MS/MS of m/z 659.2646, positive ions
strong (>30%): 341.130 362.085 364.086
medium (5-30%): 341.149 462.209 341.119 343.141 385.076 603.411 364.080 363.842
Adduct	[2M+Na]+
Neutral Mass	318.1380
Formula	C17H19FN2O3
Instrument	Bruker timsTOF Pro 2
Collision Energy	20 eV
Ccs	243.1
